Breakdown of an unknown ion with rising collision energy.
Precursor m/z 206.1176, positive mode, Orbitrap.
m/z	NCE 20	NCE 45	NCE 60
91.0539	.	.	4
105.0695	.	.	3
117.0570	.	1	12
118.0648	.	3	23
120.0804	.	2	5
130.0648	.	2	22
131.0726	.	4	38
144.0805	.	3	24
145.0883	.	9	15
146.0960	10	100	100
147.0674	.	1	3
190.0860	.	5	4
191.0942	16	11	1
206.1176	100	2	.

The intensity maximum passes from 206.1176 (C12H16NO2+) at low energy to 146.0960 (C10H12N+) at high energy.
ADDUCT	[M+H]+
FORMULA	C12H15NO2
SMILES	CN(C)c1ccc(C2(C(=O)O)CC2)cc1
